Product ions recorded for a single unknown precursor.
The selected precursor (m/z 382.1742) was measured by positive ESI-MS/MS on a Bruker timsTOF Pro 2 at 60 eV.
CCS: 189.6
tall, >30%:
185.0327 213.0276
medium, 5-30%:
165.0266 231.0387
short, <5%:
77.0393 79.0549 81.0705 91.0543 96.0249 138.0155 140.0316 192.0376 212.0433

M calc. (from [M+H]+): 382.1742 - 1.0073 = 381.1669 Da
Taking C19H22F3N3O2 from the 80 candidates at 10 ppm (+1.3 ppm error, RDBE 9).
Going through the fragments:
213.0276 C9H4F3N2O+, loss of C10H19NO
185.0327 C8H4F3N2+, loss of C11H19NO2
So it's CC(C)C1N(C(=O)c2cccn3cc(C(F)(F)F)nc23)CC12CCOCC2, which fits C19H22F3N3O2.
